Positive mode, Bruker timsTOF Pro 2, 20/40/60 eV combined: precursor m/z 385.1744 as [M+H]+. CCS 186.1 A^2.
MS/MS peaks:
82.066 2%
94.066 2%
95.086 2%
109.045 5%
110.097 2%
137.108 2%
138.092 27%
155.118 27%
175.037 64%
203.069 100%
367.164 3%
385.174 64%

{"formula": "C19H23F3N2O3", "smiles": "c1cc(C(C)(C)C(=O)NC2CCC(=O)NC23CCC3)ccc1OC(F)(F)F", "name": "2-methyl-N-{6-oxo-5-azaspiro[3.5]nonan-9-yl}-2-[4-(trifluoromethoxy)phenyl]propanamide"}
